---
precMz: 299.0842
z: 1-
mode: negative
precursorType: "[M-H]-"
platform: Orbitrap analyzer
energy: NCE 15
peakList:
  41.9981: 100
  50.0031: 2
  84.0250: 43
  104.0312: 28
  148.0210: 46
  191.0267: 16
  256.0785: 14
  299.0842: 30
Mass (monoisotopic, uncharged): 300.0922. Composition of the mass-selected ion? C13H13F2N2O4-. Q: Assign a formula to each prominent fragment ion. 256.0785 C12H12F2NO3-, 104.0312 C4H4F2N-, 84.0250 C4H3FN-, 41.9981 CNO-. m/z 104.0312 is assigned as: C4H4F2N-. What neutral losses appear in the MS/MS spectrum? CHNO (isocyanic acid) to 256.0785. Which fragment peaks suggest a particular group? 41.9981 = cyanate. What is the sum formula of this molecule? C13H14F2N2O4. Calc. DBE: 7. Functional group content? amide; alcohol; carbamate; benzene ring. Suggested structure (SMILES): NC(=O)C(F)(F)C1(O)CN(C(=O)OCc2ccccc2)C1.
